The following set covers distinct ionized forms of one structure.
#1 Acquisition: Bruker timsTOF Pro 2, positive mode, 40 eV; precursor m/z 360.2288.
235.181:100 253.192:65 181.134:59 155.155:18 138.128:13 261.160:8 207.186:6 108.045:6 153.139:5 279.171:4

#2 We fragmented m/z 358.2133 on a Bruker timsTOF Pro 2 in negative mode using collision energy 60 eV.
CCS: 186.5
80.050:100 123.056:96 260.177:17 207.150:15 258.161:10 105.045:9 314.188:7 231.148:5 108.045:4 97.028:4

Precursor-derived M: 359.2215 from 360.2288 as [M+H]+, 359.2206 from 358.2133 as [M-H]-.
Question: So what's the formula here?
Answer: C20H29N3O3
Question: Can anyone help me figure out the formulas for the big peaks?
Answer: from the [M-H]- precursor, 260.177 C15H22N3O-; 258.161 C15H20N3O-; 207.150 C12H19N2O-; 123.056 C6H7N2O-; 80.050 C5H6N-
Question: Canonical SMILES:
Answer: Cc1cc[nH]c1C(=O)N1CCC2(CC1)CC(C)N(C(=O)C1CC(O)C1)C2
Question: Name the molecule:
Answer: (1s,3s)-3-[3-methyl-8-(3-methyl-1H-pyrrole-2-carbonyl)-2,8-diazaspiro[4.5]decane-2-carbonyl]cyclobutan-1-ol
